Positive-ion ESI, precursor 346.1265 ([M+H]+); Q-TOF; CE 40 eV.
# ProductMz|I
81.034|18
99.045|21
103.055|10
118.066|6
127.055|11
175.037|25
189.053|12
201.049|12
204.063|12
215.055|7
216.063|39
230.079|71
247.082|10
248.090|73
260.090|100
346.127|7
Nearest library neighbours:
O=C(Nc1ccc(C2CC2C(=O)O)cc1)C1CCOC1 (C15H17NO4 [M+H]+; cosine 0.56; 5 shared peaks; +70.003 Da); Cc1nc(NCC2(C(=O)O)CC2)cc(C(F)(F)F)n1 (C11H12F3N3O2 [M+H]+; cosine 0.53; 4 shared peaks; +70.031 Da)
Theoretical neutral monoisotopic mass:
345.1188
From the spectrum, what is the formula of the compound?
C16H18F3NO4
Write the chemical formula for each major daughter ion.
260.090 C12H13F3NO2+; 248.090 C11H13F3NO2+; 230.079 C11H11F3NO+; 216.063 C10H9F3NO+; 175.037 C8H6F3O+
2D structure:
O=C(O)C1(CN2CCOC(c3cccc(OC(F)(F)F)c3)C2)CC1
